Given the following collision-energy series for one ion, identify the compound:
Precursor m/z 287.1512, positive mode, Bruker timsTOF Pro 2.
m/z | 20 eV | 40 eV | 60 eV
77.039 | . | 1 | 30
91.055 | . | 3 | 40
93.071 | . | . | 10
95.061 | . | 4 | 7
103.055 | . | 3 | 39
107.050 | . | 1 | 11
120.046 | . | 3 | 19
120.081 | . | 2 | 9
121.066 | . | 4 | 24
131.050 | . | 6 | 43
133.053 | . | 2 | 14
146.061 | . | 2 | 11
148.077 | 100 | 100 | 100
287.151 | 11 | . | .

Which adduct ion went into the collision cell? [M+H]+. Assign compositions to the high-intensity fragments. 148.077 C9H10NO+; 146.061 C9H8NO+; 133.053 C6H5N4+; 131.050 C9H7O+; 121.066 C8H9O+; 120.046 C7H6NO+; 107.050 C7H7O+; 103.055 C8H7+. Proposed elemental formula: C15H18N4O2. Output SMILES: Cc1c(NC(=O)C2NCCOc3ccccc32)cnn1C. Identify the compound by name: N-(1,5-dimethyl-1H-pyrazol-4-yl)-2,3,4,5-tetrahydro-1,4-benzoxazepine-5-carboxamide.
